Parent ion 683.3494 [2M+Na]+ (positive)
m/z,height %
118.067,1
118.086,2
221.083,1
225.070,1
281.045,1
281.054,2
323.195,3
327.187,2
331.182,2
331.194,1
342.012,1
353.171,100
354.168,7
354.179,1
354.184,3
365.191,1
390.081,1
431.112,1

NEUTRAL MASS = 330.1804
FORMULA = C16H22N6O2
FRAGMENTS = 353.171 C16H22N6NaO2+
RDBE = 9
SMILES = c1cccc(CNC(=O)C(NC(N)=O)C(C)C)c1Cn1cncn1
INSTRUMENT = Bruker timsTOF Pro 2
COLLISION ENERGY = stepped 20/40/60 eV
